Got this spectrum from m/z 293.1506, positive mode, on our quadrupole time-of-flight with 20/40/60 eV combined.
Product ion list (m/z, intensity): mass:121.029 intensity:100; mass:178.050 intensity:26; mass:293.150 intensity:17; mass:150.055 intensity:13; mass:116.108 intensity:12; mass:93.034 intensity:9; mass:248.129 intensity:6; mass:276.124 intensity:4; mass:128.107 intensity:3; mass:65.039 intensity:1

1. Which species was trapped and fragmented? [M+H]+
2. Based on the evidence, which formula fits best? C15H20N2O4
3. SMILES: CC1COCCN(C(=O)c2ccccc2OCC(N)=O)C1
4. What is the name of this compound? 2-[2-(6-methyl-1,4-oxazepane-4-carbonyl)phenoxy]acetamide
